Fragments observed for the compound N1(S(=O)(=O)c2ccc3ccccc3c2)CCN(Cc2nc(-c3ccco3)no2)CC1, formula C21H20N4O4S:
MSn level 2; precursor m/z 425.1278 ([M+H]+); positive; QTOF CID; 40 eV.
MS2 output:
# dominant [>30%]
289.1015 [C15H17N2O2S+], 97.0766 [C5H9N2+]
# intermediate [5-30%]
127.0548 [C10H7+], 291.1003
# minor [<5%]
141.0703, 191.0160 [C10H7O2S+]
Collision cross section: 205.0
